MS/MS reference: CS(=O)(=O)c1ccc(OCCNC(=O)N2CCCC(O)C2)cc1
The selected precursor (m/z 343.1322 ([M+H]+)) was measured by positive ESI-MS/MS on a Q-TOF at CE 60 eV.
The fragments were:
67.054 9 C5H7+
82.029 3 C4H4NO+
82.065 2 C5H8N+
84.081 100 C5H10N+
94.042 5 C6H6O+
102.091 7 C5H12NO+
125.071 4 C6H9N2O+
CCS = 169.2
